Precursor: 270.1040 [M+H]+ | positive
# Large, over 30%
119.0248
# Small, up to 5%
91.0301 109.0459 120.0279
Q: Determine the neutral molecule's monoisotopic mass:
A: 269.0964
Q: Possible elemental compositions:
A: C15H12FN3O (+1.1 ppm), C18H11N3 (+5.3 ppm), C11H21Cl2NO2 (+6.6 ppm); 22 CHNOPSFCl formulas within 10 ppm
Q: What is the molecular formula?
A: C15H12FN3O
Q: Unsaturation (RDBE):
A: 11
Q: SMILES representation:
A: N#Cc1cc(C(=O)N2CCC2c2ccccc2F)c[nH]1
Q: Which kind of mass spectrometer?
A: Bruker timsTOF Pro 2
Q: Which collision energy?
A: 40 eV
Q: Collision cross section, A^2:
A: 161.0
